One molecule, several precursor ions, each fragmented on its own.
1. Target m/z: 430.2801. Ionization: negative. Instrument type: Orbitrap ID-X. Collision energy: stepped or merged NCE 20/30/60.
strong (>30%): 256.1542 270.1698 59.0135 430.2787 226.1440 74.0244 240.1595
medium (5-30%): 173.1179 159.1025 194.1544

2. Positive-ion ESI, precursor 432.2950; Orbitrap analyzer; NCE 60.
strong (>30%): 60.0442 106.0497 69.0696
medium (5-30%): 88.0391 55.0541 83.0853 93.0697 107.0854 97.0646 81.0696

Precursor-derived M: 431.2874 from 430.2801 as [M-H]-, 431.2877 from 432.2950 as [M+H]+.
- Determine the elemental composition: C22H41NO7
- What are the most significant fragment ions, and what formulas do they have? from the [M+H]+ precursor, 106.0497 C3H8NO3+, 88.0391 C3H6NO2+, 69.0696 C5H9+, 60.0442 C2H6NO+, 55.0541 C4H7+
- What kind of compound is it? Amino acids, peptides, and analogues
- Output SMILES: CCC(C)CCC(O)CC(=O)OC(CCCCC(C)C)CC(=O)NC(CO)C(=O)O
